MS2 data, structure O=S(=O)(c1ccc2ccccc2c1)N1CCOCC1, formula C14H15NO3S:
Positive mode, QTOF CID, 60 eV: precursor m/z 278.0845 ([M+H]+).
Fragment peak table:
mz 127.0548 abund 100
mz 77.0387 abund 13
mz 126.0470 abund 10
mz 101.0388 abund 6
mz 86.0601 abund 2
Ion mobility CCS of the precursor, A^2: 158.5
